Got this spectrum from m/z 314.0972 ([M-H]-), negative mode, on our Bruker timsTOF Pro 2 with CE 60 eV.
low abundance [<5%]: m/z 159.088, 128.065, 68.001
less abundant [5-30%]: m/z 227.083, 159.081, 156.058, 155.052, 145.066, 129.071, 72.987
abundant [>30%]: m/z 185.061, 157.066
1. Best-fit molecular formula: C16H17N3O2S
2. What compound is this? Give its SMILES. CCc1nnc(NC(=O)Cc2coc3cc(C)cc(C)c23)s1
3. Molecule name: 2-(4,6-dimethyl-1-benzofuran-3-yl)-N-(5-ethyl-1,3,4-thiadiazol-2-yl)acetamide
